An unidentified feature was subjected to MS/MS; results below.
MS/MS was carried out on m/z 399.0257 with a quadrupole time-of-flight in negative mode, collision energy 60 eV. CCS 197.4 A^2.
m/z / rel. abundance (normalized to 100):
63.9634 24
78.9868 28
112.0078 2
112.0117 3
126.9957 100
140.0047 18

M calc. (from [M-H]-): 399.0257 + 1.0073 = 400.0330 Da
Elemental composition C16H17ClN2O4S2 (+2.9 ppm, RDBE 9), picked from 260 formulas within 10 ppm.
Annotated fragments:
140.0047 C5H4N2OS-, loss of C11H12ClO3S
126.9957 C6H4ClO-, loss of C10H12N2O3S2
78.9868 CH3O2S-, loss of C15H13ClN2O2S
63.9634 O2S-, loss of C16H16ClN2O2S
Observed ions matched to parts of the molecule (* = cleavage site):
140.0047 *Cc1nc(C(=O)N*)cs1
126.9957 *Oc1ccc(Cl)cc1
Formula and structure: C16H17ClN2O4S2; CC1(NC(=O)c2csc(COc3ccc(Cl)cc3)n2)CCS(=O)(=O)C1
